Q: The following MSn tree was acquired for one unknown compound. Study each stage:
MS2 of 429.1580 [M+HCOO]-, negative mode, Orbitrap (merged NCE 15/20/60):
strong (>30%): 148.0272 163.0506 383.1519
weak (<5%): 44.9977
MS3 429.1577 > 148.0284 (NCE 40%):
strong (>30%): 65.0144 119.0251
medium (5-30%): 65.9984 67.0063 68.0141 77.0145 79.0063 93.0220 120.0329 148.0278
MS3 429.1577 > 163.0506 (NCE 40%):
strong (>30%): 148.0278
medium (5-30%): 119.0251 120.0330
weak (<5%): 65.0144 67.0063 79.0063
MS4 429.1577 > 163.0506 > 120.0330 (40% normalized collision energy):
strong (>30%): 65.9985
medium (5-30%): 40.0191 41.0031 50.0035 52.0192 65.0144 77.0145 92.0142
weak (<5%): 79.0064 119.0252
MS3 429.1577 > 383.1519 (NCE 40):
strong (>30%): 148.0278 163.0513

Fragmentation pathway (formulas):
C21H22FN4O5- -(C13H15FN2O3)-> C8H7N2O2- -(C2H3O)-> C6H4N2O-
C21H22FN4O5- -(CH2O2)-> C20H20FN4O3-
formula: C20H21FN4O3
smiles: Cn1c(=O)oc2cc(NC(=O)NCC3CCN(c4ccc(F)cc4)C3)ccc21
